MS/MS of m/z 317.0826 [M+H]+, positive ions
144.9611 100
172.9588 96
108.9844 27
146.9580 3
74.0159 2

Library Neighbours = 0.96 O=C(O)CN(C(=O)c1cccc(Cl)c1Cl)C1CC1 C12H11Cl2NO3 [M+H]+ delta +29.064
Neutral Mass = 316.0745
Formula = C14H18Cl2N2O2
Smiles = CC(O)CN1CCN(C(=O)c2ccc(Cl)cc2Cl)CC1
Instrument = Bruker timsTOF Pro 2
Collision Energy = 60 eV
Ccs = 173.5
